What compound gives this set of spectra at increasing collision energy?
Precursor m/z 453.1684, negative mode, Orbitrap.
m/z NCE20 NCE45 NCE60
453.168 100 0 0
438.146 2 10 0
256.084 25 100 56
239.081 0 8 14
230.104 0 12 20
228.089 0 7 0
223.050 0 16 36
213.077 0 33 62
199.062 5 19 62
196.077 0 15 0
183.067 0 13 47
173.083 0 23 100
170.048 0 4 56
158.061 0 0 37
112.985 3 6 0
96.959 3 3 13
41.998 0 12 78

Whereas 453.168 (C25H21N6O3-) is the most intense fragment under gentle conditions, 173.083 (C9H9N4-) prevails under harsh ones.
Which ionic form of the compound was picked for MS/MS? [M-H]-
Annotated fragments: 256.084 C12H10N5O2-; 239.081 C14H11N2O2-; 230.104 C11H12N5O-; 223.050 C13H7N2O2-; 213.077 C11H9N4O-; 199.062 C10H7N4O-; 196.077 C13H10NO-; 183.067 C10H7N4-
Empirical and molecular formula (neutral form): C25H22N6O3
Give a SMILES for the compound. Cc1nc(-c2ccc(NC(=O)CN3C(=O)NC(C)(c4ccc5ccccc5c4)C3=O)cc2)n[nH]1
